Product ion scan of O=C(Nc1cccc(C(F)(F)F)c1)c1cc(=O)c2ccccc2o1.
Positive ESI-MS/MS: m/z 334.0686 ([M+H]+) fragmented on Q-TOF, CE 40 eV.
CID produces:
+++ (over 30%): 147.045 / 313.055 [C17H9F2NO3+] / 314.061 [C17H10F2NO3+] | ++ (5 to 30%): 77.039 [C6H5+] / 91.055 / 121.029 / 163.040 / 166.047 / 192.026 / 194.042 / 258.073 / 264.065 [C16H10NO3+] / 266.062 / 286.068 [C16H10F2NO2+] / 296.052 [C17H8F2NO2+] / 297.060 [C17H9F2NO2+]
